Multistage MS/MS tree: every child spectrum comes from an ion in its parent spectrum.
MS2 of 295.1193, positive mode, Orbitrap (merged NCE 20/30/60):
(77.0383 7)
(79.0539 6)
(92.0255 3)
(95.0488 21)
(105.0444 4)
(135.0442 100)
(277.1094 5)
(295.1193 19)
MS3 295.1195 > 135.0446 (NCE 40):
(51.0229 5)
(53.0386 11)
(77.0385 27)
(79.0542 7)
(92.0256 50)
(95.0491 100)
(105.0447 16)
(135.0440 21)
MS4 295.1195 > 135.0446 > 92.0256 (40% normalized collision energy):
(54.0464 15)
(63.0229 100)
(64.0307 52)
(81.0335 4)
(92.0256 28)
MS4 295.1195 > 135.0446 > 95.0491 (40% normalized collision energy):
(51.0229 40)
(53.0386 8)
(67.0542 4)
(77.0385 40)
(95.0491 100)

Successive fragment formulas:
C16H15N4O2+ -(C8H8N4)-> C8H7O2+ -(C2H3O)-> C6H4O+
C16H15N4O2+ -(C8H8N4)-> C8H7O2+ -(C2O)-> C6H7O+
Adduct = [M+H]+
Formula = C16H14N4O2
Smiles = COc1ccccc1C(=O)Nc1cn[nH]c1-c1ccccn1
